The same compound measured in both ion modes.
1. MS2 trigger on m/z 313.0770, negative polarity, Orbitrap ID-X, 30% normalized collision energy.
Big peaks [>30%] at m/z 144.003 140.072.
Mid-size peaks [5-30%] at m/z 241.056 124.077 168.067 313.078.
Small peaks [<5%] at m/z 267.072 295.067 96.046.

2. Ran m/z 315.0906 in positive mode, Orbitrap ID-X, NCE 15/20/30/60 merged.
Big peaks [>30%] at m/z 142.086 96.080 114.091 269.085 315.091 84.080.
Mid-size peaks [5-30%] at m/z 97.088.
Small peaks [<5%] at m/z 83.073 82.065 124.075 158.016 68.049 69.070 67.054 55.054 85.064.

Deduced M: 314.0843 from 313.0770 as [M-H]-, 314.0833 from 315.0906 as [M+H]+.
1. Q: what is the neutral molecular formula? C14H16ClFN2O3
2. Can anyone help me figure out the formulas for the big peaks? from the [M-H]- precursor, 241.056 C11H11ClFN2O-, 168.067 C8H10NO3-, 144.003 C6H4ClFN-, 140.072 C7H10NO2-, 124.077 C7H10NO-
3. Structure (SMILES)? CC1(C(=O)O)CCCN1CC(=O)Nc1ccc(F)cc1Cl
